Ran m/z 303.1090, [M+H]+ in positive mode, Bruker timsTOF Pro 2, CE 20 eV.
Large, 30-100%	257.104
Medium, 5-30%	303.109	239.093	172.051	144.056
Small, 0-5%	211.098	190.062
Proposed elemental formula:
C14H14N4O4
Looking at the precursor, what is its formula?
C14H15N4O4+
Canonical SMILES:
O=C(NC1CCOC1C(=O)O)c1cccc(-n2cccn2)n1
